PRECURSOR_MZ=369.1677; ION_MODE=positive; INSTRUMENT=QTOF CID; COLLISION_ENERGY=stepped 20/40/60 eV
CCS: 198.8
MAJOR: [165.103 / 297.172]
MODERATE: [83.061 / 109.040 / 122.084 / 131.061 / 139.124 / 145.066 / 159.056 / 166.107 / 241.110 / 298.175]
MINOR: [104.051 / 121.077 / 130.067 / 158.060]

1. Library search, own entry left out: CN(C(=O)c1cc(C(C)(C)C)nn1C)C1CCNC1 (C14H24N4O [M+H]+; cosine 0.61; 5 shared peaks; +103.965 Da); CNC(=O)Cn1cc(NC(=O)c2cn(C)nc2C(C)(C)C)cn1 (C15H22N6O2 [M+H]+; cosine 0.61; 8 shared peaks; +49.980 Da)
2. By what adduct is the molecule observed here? [M+H]+
3. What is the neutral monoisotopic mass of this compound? 368.1597
4. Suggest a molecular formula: C18H20N6O3
5. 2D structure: Cn1nc(C(C)(C)C)cc1C(=O)Nc1cccc(-n2cc(C(=O)O)nn2)c1
